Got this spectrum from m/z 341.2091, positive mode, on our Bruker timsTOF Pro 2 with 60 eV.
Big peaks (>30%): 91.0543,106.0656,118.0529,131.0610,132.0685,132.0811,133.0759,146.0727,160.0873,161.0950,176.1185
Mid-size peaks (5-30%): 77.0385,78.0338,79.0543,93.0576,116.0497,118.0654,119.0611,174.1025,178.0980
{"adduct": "[M+H]+", "formula": "C18H24N6O", "smiles": "N(C)(C)c1ccc(C2CCCN2c2ccc(C(=O)NCC)cn2)nn1"}
